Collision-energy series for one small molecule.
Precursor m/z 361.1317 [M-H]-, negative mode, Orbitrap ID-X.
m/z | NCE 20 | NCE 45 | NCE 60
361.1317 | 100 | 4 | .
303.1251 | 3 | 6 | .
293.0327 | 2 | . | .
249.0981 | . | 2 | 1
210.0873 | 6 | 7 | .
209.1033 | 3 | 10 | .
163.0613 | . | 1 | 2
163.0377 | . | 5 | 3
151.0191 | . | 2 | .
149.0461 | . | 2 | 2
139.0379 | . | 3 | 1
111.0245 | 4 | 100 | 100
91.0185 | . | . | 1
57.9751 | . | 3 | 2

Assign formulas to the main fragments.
209.1033 C9H13N4O2-
Q: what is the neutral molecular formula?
C17H19FN4O4
Inferred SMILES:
Cn1ncc(NC(=O)COc2ccc(F)cc2)c(N2CCOCC2)c1=O
